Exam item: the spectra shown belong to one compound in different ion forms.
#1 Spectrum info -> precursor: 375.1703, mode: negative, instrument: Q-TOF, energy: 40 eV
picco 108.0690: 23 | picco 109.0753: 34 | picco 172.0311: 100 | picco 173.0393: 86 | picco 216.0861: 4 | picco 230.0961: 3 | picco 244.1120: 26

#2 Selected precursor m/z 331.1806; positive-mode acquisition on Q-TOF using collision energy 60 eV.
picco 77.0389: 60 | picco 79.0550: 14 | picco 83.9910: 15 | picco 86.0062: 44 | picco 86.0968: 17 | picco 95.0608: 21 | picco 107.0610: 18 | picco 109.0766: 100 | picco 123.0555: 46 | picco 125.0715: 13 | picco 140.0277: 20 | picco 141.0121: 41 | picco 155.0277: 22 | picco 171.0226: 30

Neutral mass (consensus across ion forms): 330.1721 from 375.1703 as [M+HCOO]-; 330.1733 from 331.1806 as [M+H]+
{"formula": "C14H26N4O3S", "fragments": "from the [M+HCOO]- precursor, 244.1120 C10H18N3O2S-; 173.0393 C6H9N2O2S-; 172.0311 C6H8N2O2S-; 109.0753 C6H9N2-; 108.0690 C6H8N2-", "smiles": "CCN(CC)S(=O)(=O)c1c(C)nn(CC(=O)NC(C)C)c1C"}
